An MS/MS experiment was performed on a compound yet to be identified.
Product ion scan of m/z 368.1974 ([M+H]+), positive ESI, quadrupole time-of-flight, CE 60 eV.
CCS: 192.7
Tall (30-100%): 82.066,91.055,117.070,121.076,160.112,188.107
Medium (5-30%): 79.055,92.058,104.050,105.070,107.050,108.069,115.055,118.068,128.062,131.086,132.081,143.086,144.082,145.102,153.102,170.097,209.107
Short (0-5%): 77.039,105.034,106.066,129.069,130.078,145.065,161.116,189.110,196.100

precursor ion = C21H26N3O3+
fragments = 188.107 C12H14NO+; 160.112 C11H14N+; 143.086 C11H11+; 121.076 C7H9N2+; 117.070 C9H9+; 104.050 C7H6N+; 91.055 C7H7+; 82.066 C5H8N+
formula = C21H25N3O3
smiles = COCCc1ccnc(NC(=O)C(c2ccccc2)N2CCCCC2=O)c1
